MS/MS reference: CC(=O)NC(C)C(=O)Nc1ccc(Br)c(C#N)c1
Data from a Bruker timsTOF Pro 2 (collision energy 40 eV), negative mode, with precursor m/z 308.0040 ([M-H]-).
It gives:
+++ 30-100%:
194.956, 78.920
++ 5-30%:
265.994
